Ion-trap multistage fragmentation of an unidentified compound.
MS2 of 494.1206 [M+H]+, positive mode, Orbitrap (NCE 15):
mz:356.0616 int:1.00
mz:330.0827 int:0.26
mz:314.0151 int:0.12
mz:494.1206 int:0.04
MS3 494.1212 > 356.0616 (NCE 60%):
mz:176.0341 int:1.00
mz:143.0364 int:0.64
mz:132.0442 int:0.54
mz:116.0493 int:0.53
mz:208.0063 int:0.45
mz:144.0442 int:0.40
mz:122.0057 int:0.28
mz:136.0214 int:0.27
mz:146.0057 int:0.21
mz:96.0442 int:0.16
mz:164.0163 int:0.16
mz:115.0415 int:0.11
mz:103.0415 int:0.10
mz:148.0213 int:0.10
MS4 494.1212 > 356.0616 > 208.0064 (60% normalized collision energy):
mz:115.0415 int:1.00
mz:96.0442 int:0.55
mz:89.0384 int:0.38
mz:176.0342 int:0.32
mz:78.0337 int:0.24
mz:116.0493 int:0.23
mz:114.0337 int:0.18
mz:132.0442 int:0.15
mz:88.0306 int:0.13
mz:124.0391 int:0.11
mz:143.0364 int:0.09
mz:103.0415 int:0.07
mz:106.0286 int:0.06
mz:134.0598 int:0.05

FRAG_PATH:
C22H25FN3O5S2+ -(C7H7FN2)-> C15H18NO5S2+
formula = C22H24FN3O5S2
smiles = CCCS(=O)(=O)c1c(S(=O)(=O)CCC)c2ccccn2c1C(=O)NN=Cc1cccc(F)c1
